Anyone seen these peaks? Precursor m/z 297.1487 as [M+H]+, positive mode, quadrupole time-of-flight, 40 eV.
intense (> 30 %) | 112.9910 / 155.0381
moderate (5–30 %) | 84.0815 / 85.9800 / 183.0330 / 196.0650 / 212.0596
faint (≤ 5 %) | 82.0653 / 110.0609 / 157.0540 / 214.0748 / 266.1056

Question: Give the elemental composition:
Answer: C14H21ClN4O
Question: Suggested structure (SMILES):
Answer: CNC1CCN(C(=O)c2nc(C(C)C)ncc2Cl)CC1
Question: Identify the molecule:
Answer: 1-[5-chloro-2-(propan-2-yl)pyrimidine-4-carbonyl]-N-methylpiperidin-4-amine
